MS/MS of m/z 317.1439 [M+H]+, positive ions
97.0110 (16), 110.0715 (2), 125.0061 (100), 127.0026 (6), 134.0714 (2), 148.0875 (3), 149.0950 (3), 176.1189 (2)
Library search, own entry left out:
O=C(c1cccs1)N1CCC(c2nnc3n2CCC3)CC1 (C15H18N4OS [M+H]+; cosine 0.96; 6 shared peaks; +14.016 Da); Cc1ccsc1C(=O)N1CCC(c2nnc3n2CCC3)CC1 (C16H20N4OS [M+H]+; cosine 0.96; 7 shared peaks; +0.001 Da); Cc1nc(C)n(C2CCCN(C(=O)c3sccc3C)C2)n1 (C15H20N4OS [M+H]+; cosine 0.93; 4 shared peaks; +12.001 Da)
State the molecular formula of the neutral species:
C16H20N4OS
Fragment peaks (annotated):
148.0875 C8H10N3+; 125.0061 C6H5OS+; 97.0110 C5H5S+
Degree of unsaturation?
9
Any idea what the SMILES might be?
Cc1ccc(C(=O)N2CCC(c3nnc4n3CCC4)CC2)s1
MS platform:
Bruker timsTOF Pro 2
Collision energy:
60 eV
CCS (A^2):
174.0
